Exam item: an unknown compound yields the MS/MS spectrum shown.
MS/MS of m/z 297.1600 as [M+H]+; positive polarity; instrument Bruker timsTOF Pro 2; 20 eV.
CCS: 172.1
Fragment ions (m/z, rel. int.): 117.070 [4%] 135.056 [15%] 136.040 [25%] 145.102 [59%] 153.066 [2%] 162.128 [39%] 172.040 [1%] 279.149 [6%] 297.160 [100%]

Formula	C18H20N2O2
Smiles	CCC1c2ccccc2CCN1C(=O)c1c[nH]c(C)cc1=O
